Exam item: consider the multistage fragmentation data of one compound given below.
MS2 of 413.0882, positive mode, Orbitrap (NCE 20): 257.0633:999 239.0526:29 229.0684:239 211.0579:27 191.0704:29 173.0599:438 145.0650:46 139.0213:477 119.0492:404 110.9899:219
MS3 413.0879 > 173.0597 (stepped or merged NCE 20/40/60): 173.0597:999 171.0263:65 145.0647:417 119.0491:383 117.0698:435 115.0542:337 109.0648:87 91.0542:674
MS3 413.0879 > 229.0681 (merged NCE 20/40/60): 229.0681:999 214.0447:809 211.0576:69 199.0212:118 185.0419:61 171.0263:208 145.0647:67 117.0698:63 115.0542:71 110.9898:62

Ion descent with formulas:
C22H21O4S2+ -(C11H12O2S2)-> C11H9O2+
C22H21O4S2+ -(C8H8O3S)-> C14H13OS+
Which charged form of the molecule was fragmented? [M+H]+. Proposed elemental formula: C22H20O4S2. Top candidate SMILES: Cc1ccc(C(=O)C(CC(=O)c2ccsc2)S(=O)(=O)c2ccc(C)cc2)cc1.
